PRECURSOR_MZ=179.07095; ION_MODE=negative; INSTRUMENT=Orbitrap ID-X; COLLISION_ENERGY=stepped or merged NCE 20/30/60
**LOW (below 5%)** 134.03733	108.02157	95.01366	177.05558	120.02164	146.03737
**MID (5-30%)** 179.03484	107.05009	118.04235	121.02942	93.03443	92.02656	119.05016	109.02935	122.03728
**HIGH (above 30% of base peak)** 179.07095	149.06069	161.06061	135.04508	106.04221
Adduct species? [M-H]-
Which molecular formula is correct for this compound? C10H12O3
Predicted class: Carbonyl compounds
SMILES: CC(=O)c1ccc(O)c(CCO)c1
